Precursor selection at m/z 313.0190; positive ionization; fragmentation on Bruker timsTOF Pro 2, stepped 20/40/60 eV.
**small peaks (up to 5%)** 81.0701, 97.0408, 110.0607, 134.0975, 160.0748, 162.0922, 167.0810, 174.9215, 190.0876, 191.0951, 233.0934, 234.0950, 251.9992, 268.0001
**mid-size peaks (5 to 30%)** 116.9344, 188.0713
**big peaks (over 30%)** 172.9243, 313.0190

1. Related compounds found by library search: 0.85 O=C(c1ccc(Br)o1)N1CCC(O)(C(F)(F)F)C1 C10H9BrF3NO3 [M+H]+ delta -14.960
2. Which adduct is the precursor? [M+H]+
3. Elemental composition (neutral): C12H13BrN2O3
4. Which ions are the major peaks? 233.0934 C12H13N2O3+; 188.0713 C11H10NO2+; 172.9243 C5H2BrO2+; 160.0748 C10H10NO+; 116.9344 C3H2Br+
5. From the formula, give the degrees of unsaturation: 7
6. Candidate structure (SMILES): C1CC2C(=O)NCC2N(C(=O)c2occc2Br)C1
